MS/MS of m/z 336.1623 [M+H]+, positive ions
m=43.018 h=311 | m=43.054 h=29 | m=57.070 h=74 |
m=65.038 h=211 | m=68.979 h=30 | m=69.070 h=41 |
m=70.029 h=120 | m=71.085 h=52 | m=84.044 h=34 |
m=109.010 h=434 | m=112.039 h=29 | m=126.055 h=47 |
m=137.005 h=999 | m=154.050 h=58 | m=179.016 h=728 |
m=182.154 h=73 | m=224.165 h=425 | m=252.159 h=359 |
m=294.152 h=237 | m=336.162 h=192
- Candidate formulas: C18H25NO3S (-1.5 ppm), C13H25F4NO2S (+2.4 ppm), C11H22FN7O2S (+3.1 ppm), C10H24ClF2N5O3 (+4.3 ppm); 19 CHNOPSFCl formulas within 5 ppm
- Neutral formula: C18H25NO3S
- RDBE: 7
- 2D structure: C(C)(=O)C1=C(O)C(=O)N(CC(CC)CCCC)C1c1cccs1
- Which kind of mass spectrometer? Orbitrap ID-X, MSn scans merged into one pseudo-MS2
- Energy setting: NCE 15/20/40/60 merged
